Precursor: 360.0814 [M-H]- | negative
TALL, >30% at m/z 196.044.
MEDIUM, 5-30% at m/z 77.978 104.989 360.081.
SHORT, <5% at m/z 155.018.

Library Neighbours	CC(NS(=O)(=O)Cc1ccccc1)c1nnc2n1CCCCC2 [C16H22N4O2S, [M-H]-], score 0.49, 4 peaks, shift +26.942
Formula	C17H16FN3O3S
Smiles	c1(-c2ccc(F)cc2)noc(C(C)NS(=O)(=O)Cc2ccccc2)n1
Name	N-{1-[3-(4-fluorophenyl)-1,2,4-oxadiazol-5-yl]ethyl}-1-phenylmethanesulfonamide
Instrument	Bruker timsTOF Pro 2
Collision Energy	20/40/60 eV combined
Ccs	183.3
